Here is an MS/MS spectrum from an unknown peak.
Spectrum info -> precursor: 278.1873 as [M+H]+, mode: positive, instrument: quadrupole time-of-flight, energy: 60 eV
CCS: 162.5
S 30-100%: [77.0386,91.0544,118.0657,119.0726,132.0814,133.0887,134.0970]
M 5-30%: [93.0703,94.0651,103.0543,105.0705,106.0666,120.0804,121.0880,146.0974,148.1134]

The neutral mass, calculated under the [M+H]+ assumption, is 278.1873 - 1.0073 = 277.1800 Da.
There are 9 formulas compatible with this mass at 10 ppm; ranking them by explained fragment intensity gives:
C15H23N3O2 +3.6 ppm, 100%
C8H20FN9O +9.2 ppm, 63%
C10H21F2N7 -9.5 ppm, 27%
Best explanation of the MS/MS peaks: C15H23N3O2 (+3.6 ppm, RDBE 6).
Assign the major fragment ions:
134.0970 C9H12N+, loss of C6H12N2O2
133.0887 C9H11N+, loss of C6H13N2O2
132.0814 C9H10N+, loss of C6H14N2O2
119.0726 C8H9N+, loss of C7H15N2O2
118.0657 C8H8N+, loss of C7H16N2O2
91.0544 C7H7+, loss of C8H17N3O2; benzyl/tropylium
77.0386 C6H5+, loss of C9H19N3O2; phenyl
We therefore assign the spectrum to CCNC(=O)CNC(=O)CCc1cccc(N(C)C)c1, a compound of formula C15H23N3O2.
